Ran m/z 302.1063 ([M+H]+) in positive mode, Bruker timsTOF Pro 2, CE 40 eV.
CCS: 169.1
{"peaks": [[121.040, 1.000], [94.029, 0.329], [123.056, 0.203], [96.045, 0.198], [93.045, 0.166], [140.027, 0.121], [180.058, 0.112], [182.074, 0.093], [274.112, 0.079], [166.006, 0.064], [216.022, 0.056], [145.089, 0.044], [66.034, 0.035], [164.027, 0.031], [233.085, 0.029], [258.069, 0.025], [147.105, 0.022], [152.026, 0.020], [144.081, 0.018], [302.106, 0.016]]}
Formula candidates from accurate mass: C13H19NO5S (+2.1 ppm), C16H16ClN3O (+2.8 ppm), C14H12FN5O2 (+5.1 ppm), C13H16FNO6 (+9.5 ppm); 36 CHNOPSFCl formulas within 10 ppm
What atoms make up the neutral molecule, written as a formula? C16H16ClN3O
Identify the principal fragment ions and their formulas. 274.112 C15H17ClN3+, 182.074 C10H13ClN+, 180.058 C10H11ClN+, 140.027 C7H7ClN+, 123.056 C6H7N2O+, 121.040 C6H5N2O+, 96.045 C5H6NO+, 93.045 C5H5N2+
Inferred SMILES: Cc1ncncc1C(=O)N1CCCCc2ccc(Cl)cc21
What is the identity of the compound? 8-chloro-1-(4-methylpyrimidine-5-carbonyl)-2,3,4,5-tetrahydro-1H-1-benzazepine
